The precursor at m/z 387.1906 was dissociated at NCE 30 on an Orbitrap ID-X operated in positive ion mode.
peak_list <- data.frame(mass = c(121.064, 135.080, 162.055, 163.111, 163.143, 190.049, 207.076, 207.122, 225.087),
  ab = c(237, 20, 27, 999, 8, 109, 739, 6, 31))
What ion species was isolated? [M+H]+. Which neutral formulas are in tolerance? C24H31ClS (-0.5 ppm), C13H30N4O7S (-0.5 ppm), C21H26N2O5 (-2.2 ppm), C12H28F2N8S2 (-3.4 ppm), C14H31N2O8P (+3.9 ppm); 40 CHNOPSFCl formulas within 5 ppm. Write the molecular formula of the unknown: C21H26N2O5. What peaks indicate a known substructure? 121.064 = methoxybenzyl. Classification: Organoheterocyclic compounds > Benzoxazines > Benzoxazinones. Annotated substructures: lactam; phenol; alcohol; methoxy; secondary amine; benzene ring. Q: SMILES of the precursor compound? COc1ccc(CC(C)(C)NCC(O)c2cc(O)cc3c2OCC(=O)N3)cc1. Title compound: Olodaterol.
